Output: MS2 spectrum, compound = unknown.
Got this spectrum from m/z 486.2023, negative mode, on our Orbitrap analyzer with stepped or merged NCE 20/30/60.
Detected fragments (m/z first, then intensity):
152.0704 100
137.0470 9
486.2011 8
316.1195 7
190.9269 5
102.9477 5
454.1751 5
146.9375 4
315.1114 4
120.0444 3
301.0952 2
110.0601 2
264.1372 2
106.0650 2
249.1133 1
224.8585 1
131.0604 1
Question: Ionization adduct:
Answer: [M-H]-
Question: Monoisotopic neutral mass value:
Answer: 487.2107
Question: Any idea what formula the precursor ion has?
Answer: C28H28N3O5-
Question: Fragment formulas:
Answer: 454.1751 C27H24N3O4-; 152.0704 C8H10NO2-
Question: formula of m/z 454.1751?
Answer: C27H24N3O4-
Question: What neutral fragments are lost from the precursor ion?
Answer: CH4O (methanol) to 454.1751
Question: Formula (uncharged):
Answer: C28H29N3O5
Question: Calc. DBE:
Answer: 16
Question: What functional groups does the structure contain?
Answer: ester, lactam, ketone, methoxy, benzene ring, pyridine
Question: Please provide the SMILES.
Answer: COC(=O)c1[nH]c(C)c(C(O)=C2C(=O)C(=O)N(Cc3cccnc3)C2c2ccc(C(C)C)cc2)c1C
